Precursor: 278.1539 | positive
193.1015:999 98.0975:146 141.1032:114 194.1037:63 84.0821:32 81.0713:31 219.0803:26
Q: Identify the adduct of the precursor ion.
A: [M+H]+
Q: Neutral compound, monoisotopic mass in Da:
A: 277.1460
Q: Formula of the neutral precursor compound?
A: C11H23N3O3S
Q: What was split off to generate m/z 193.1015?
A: C4H7NO
Q: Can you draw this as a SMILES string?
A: C(NS(C)(=O)=O)C1CCCCN1C(=O)NCCC
Q: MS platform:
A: Bruker timsTOF Pro 2
Q: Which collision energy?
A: 20/40/60 eV combined
Q: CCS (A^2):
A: 160.7
